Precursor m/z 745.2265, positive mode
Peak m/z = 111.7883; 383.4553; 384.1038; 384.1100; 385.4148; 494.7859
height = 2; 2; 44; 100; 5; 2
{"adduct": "[2M+Na]+", "formula": "C19H15N5O3", "instrument": "Bruker timsTOF Pro 2", "collision_energy": "60 eV", "ccs": "260.4"}
